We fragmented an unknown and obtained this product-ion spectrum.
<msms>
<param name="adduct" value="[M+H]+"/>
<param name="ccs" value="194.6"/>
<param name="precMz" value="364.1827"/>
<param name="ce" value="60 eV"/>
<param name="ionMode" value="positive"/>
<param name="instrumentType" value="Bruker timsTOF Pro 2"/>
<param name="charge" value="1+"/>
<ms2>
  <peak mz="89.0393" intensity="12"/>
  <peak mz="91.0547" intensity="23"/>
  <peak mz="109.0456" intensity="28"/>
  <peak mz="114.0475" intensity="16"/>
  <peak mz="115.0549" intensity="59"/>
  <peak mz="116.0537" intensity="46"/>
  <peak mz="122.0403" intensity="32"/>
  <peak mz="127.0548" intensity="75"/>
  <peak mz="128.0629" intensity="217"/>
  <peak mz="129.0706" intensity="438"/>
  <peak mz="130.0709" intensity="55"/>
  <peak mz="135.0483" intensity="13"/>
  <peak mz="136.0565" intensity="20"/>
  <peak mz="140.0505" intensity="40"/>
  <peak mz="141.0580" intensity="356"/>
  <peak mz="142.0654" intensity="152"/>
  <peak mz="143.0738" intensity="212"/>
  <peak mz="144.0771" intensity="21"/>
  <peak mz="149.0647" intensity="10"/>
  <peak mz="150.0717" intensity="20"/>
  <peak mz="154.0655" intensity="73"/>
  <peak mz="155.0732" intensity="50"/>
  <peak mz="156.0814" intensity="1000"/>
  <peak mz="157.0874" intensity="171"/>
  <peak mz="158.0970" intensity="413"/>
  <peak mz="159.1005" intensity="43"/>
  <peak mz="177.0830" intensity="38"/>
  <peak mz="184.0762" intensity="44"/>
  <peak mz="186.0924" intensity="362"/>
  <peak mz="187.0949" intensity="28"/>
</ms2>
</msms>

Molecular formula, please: C22H22FN3O
Candidate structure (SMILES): Cc1ccc2nc(C)c(C(=O)N3CCN(c4ccccc4F)CC3)cc2c1
